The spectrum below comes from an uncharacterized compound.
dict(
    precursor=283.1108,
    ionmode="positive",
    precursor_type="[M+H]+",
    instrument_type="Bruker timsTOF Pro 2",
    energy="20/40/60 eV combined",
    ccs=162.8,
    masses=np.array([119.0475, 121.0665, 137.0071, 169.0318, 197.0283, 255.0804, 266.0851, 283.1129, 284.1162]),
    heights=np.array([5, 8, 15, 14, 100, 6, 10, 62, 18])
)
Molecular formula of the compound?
C13H18N2O3S
Molecular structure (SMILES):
Cc1ccc(C(=O)N2CCC(N)C2)cc1S(C)(=O)=O
